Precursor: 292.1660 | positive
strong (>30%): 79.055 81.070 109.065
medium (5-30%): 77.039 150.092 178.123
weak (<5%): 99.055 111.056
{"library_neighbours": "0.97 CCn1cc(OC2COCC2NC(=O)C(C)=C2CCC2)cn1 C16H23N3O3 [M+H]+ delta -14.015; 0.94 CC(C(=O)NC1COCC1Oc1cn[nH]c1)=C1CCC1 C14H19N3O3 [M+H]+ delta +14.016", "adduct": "[M+H]+", "formula": "C15H21N3O3", "fragments": "178.123 C11H16NO+; 150.092 C9H12NO+; 109.065 C7H9O+; 81.070 C6H9+; 79.055 C6H7+; 77.039 C6H5+", "rdbe": "7", "smiles": "CC(C(=O)NC1COCC1Oc1cnn(C)c1)=C1CCC1", "instrument": "Bruker timsTOF Pro 2", "collision_energy": "40 eV", "ccs": "166.9"}
